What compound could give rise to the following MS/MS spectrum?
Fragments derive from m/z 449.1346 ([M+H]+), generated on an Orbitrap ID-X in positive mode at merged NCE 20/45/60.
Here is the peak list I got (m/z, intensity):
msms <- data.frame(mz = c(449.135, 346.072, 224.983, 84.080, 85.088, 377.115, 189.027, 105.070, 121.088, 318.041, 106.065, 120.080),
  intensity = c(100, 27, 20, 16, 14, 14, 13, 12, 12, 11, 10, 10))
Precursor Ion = C19H24F3N2O5S+
Diagnostic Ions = 84.080 = tetrahydropyridinium (piperidine type)
Formula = C19H23F3N2O5S
Groups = lactam; sulfonamide; benzene ring; piperidine; morpholine; pyrrolidine; trifluoromethyl
Smiles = CC1OC2(CC3CCC(C2)N3S(=O)(=O)c2ccc(OC(F)(F)F)cc2)CN(C)C1=O
